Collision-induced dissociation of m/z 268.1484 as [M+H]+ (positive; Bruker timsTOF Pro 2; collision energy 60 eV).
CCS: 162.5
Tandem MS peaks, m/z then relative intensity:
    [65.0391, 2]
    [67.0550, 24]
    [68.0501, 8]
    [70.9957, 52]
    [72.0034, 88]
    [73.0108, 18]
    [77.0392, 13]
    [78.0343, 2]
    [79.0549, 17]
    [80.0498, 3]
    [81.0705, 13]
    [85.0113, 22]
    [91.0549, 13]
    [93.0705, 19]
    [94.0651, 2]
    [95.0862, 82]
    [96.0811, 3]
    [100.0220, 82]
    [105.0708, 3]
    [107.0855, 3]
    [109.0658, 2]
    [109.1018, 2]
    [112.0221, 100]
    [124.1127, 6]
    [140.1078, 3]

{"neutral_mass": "267.1405", "precursor_ion": "C13H22N3OS+", "fragments": "112.0221 C5H6NS+, 100.0220 C4H6NS+, 95.0862 C7H11+, 93.0705 C7H9+, 81.0705 C6H9+, 79.0549 C6H7+, 77.0392 C6H5+, 67.0550 C5H7+", "formula": "C13H21N3OS", "rdbe": "5", "groups": "amide; secondary amine; thiazole", "smiles": "NC(=O)C1CCCCCC1NCc1nc(C)cs1", "name": "2-{[(4-methyl-1,3-thiazol-2-yl)methyl]amino}cycloheptane-1-carboxamide"}
